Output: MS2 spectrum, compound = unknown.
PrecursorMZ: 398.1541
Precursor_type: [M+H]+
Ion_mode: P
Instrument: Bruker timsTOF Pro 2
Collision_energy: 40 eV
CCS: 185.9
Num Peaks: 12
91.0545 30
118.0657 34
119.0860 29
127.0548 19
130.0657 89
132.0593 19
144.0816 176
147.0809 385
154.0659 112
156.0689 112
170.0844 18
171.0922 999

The [M+H]+ assignment implies a neutral mass of 398.1541 - 1.0073 = 397.1468 Da.
Elemental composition C21H23N3O3S (+2.0 ppm, RDBE 12), picked from 118 formulas within 10 ppm.
Annotated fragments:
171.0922 C11H11N2+, loss of C10H13NO3S
154.0659 C11H8N+, loss of C10H16N2O3S
147.0809 C10H11O+, loss of C11H13N3O2S
91.0545 C7H7+, loss of C14H17N3O3S; benzyl/tropylium
In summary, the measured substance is Cc1ccn(-c2ccccc2CNS(=O)(=O)CCc2ccc3c(c2)CCO3)n1, of composition C21H23N3O3S.
